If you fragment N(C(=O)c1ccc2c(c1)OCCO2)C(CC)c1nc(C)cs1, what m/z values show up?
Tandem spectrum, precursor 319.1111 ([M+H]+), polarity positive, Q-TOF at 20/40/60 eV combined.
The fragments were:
{"peaks": {"107.013": [19, "C6H3O2+"], "112.022": [2, "C5H6NS+"], "135.045": [17, "C8H7O2+"], "140.054": [27, "C7H10NS+"], "163.040": [100, "C9H7O3+"], "180.066": [2, "C9H10NO3+"], "319.112": [12, "C16H19N2O3S+"]}}
Ion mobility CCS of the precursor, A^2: 176.1
